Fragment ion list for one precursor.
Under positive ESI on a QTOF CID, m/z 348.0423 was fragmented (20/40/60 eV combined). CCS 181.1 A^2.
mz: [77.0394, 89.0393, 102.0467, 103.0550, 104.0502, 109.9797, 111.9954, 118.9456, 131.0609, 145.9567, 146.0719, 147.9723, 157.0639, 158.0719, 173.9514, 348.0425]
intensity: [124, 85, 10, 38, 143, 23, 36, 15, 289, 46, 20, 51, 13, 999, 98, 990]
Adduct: [M+H]+
Fragments: 158.0719 C9H8N3+, 104.0502 C7H6N+, 77.0394 C6H5+
Formula: C15H11Cl2N5O
Rdbe: 12
Groups: amide; benzene ring; pyridine; aryl chloride
Smiles: O=C(NCc1cccc(-n2cncn2)c1)c1c(Cl)cncc1Cl
Name: 3,5-dichloro-N-{[3-(1H-1,2,4-triazol-1-yl)phenyl]methyl}pyridine-4-carboxamide
